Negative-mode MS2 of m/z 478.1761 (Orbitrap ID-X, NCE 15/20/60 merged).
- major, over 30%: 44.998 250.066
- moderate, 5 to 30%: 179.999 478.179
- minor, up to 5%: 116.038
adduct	[M+HCOO]-
neutral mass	433.1784
candidate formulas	C20H27N5O4S (-1.1 ppm), C21H33Cl2NO4 (-1.8 ppm), C14H33Cl2N7O2S (-3.4 ppm); 79 CHNOPSFCl formulas within 5 ppm
formula	C20H27N5O4S
fragments	250.066 C11H12N3O2S-, 116.038 C7H4N2-
smiles	NC(=O)C1CCN(C(=O)CCn2cnc3cc(S(=O)(=O)N4CCCC4)ccc32)CC1
name	1-{3-[5-(PYRROLIDINE-1-SULFONYL)-1H-1,3-BENZODIAZOL-1-YL]PROPANOYL}PIPERIDINE-4-CARBOXAMIDE
